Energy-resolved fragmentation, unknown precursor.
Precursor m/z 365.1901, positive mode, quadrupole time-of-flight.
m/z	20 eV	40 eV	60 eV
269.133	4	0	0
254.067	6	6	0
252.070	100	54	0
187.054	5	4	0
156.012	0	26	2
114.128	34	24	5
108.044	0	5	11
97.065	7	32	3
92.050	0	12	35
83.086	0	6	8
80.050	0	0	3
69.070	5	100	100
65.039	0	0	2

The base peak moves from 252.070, C12H14NO3S+, at the lowest energy to 69.070, C5H9+, at the highest.
adduct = [M+H]+
fragments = 252.070 C12H14NO3S+, 156.012 C6H6NO2S+, 114.128 C7H16N+, 97.065 C6H9O+, 92.050 C6H6N+, 69.070 C5H9+
formula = C19H28N2O3S
smiles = c1(NC(=O)C2CCCC2)ccccc1S(=O)(=O)N(C)C1CCCCC1
